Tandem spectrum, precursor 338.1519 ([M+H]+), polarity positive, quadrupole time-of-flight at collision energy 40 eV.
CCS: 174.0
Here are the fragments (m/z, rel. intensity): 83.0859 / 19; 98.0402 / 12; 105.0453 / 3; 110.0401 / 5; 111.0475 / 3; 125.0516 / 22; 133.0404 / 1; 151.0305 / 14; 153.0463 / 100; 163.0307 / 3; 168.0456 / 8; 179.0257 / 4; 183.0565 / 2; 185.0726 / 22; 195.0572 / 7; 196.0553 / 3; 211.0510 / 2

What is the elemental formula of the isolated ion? C16H21FN3O4+
Propose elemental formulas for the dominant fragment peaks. 185.0726 C8H10FN2O2+, 153.0463 C7H6FN2O+, 151.0305 C7H4FN2O+, 125.0516 C6H6FN2+, 83.0859 C6H11+
Assigned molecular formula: C16H20FN3O4
What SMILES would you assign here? COC(=O)Nc1cc(NC(=O)C(=O)NCC2CCCC2)ccc1F
